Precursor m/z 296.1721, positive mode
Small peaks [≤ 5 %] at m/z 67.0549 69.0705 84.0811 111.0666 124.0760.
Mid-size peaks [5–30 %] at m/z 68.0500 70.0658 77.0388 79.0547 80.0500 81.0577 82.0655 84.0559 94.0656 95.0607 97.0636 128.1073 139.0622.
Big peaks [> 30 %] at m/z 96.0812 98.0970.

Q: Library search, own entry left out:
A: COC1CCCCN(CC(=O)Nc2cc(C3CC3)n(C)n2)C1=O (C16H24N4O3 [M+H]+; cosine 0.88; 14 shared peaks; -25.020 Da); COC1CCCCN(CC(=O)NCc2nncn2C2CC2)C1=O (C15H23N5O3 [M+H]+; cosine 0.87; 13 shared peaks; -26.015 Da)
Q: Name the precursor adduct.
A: [M+H]+
Q: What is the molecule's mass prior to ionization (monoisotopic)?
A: 295.1644
Q: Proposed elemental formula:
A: C13H21N5O3
Q: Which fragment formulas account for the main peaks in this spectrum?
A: 98.0970 C6H12N+; 96.0812 C6H10N+; 68.0500 C4H6N+
Q: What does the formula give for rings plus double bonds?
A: 6
Q: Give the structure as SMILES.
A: COC1CCCCN(CC(=O)NCc2cnnn2C)C1=O
Q: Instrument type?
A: Bruker timsTOF Pro 2
Q: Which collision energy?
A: 60 eV
Q: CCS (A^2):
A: 167.2
